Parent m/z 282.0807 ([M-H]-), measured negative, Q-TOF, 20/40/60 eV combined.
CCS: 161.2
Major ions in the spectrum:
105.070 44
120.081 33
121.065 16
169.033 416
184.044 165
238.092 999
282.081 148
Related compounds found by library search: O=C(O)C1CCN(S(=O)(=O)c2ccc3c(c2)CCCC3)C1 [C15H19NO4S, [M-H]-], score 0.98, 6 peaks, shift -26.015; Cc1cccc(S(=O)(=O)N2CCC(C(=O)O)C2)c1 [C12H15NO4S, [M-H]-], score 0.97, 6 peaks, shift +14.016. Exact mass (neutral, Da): 283.0878. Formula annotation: C13H17NO4S. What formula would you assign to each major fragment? 238.092 C12H16NO2S-; 184.044 C8H10NO2S-; 169.033 C8H9O2S-; 105.070 C8H9-. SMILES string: CCc1cccc(S(=O)(=O)N2CCC(C(=O)O)C2)c1.
